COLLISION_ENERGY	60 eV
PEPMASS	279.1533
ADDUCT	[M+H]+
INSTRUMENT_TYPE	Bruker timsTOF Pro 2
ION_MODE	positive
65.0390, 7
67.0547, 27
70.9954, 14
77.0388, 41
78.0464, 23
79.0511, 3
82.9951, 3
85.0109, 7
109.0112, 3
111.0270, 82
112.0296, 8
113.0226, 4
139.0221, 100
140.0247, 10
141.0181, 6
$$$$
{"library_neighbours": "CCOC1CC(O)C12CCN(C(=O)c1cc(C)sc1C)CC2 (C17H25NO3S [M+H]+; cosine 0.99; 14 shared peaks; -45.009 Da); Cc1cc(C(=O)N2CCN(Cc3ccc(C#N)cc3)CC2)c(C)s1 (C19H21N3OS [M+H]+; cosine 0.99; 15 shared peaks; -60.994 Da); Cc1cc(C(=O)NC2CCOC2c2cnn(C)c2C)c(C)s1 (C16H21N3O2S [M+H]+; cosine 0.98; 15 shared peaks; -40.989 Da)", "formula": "C15H22N2OS", "fragments": "139.0221 C7H7OS+; 111.0270 C6H7S+; 78.0464 C6H6+; 77.0388 C6H5+; 67.0547 C5H7+; 65.0390 C5H5+", "smiles": "s1c(C)cc(C(=O)NCC2CCN(C3CC3)C2)c1C"}
